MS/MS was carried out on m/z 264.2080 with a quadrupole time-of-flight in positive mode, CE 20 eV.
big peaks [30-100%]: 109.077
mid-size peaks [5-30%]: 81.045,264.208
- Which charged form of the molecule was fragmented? [M+H]+
- Top-ranked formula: C15H25N3O
- Can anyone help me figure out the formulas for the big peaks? 109.077 C6H9N2+; 81.045 C4H5N2+
- Contained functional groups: secondary amine; pyrazole
- Structure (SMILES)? CCn1nccc1CNCC1CCOC2(CCC2)C1
